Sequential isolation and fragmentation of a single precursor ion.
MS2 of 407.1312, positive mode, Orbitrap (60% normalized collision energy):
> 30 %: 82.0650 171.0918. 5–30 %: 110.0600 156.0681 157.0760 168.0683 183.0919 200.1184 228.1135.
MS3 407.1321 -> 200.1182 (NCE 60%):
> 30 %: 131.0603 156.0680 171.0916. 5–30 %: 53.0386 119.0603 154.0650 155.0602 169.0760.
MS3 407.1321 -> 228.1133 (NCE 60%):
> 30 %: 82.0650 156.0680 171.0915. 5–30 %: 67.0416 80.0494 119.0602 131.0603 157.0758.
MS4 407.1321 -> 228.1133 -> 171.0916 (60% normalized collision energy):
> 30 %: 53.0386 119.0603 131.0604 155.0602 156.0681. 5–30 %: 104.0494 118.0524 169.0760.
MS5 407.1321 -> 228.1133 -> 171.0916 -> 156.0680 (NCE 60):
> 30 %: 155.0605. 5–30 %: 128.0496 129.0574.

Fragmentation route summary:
C22H17F2N4O2+ -(C10H3F2NO2)-> C12H14N3+
C22H17F2N4O2+ -(C9H3F2NO)-> C13H14N3O+ -(C2H3NO)-> C11H11N2+ -(CH3)-> C10H8N2+
{"adduct": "[M+H]+", "formula": "C22H16F2N4O2", "smiles": "C#Cc1cc(F)c(NC(=O)C(=O)N2CC=C(c3c[nH]c4ncccc34)CC2)c(F)c1"}
